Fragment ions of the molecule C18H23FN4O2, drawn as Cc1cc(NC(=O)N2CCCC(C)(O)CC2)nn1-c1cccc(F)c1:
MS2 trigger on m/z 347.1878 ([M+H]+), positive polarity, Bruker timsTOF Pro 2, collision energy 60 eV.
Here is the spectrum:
70.0662 [12]
83.0861 [19]
95.0864 [15]
112.1128 [16]
122.0405 [14]
135.0483 [72]
148.0558 [94]
149.0535 [61]
150.0594 [38]
151.0676 [28]
160.0431 [14]
163.0672 [17]
175.0655 [29]
178.0427 [14]
190.0780 [17]
218.0729 [100]
CCS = 188.4
